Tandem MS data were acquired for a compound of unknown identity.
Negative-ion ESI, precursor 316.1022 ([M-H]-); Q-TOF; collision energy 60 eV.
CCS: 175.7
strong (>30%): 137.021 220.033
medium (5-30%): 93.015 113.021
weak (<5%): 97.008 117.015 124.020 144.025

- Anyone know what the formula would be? C15H13F2N5O
- Structure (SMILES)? Cn1nc(C)cc1C(=O)Nc1cc(-c2c(F)cccc2F)[nH]n1
